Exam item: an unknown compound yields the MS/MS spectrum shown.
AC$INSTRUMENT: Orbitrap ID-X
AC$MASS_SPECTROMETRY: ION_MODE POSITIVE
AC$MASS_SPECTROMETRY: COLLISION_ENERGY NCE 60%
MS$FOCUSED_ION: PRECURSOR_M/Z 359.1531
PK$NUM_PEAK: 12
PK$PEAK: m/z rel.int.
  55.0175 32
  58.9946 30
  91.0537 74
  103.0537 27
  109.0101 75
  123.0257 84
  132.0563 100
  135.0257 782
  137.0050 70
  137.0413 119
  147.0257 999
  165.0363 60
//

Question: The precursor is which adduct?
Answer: [M+H]+
Question: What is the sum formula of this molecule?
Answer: C18H22N4O2S
Question: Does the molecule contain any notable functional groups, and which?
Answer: amide, thioether, benzene ring, pyrrolidine, pyrazole
Question: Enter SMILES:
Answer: CCSc1ccccc1C(=O)N1CCC(n2cc(NC(C)=O)cn2)C1
